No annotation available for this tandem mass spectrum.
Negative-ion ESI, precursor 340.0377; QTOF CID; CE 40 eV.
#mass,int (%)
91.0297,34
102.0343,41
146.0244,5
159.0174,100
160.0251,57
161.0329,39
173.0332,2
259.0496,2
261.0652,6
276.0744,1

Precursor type [M-H]-; M(neutral) = 340.0377 + 1.0073 = 341.0450 Da.
Accurate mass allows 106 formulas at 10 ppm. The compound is C14H10F3N3O2S (+1.2 ppm, 10 rings plus double bonds).
Product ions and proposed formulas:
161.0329 C6H4F3N2-, loss of C8H5NO2S
159.0174 C6H2F3N2-, loss of C8H7NO2S
102.0343 C7H4N-, loss of C7H5F3N2O2S
91.0297 C5H3N2-, loss of C9H6F3NO2S
These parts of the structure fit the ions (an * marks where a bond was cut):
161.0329 *Nc1cccc(C(F)(F)F)n1
159.0174 *Nc1cccc(C(F)(F)F)n1
102.0343 *c1ccc(C#N)cc1
91.0297 *Nc1cccc(*)n1
The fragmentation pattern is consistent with N#Cc1ccc(CS(=O)(=O)Nc2cccc(C(F)(F)F)n2)cc1, formula C14H10F3N3O2S.
